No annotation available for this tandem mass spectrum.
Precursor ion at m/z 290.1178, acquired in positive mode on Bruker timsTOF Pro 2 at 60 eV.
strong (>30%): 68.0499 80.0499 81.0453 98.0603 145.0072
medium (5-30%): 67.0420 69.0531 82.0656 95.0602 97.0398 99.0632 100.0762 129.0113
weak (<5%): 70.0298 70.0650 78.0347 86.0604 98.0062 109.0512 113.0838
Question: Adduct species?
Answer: [M+H]+
Question: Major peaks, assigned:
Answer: 98.0603 C5H8NO+, 80.0499 C5H6N+, 68.0499 C4H6N+
Question: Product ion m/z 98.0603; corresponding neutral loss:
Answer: C6H12N2O3S
Question: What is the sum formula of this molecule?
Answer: C11H19N3O4S
Question: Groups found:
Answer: methoxy; sulfonamide; pyrrolidine; pyrazole
Question: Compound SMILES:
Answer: COCC1CC(OC)CN1S(=O)(=O)c1cnn(C)c1
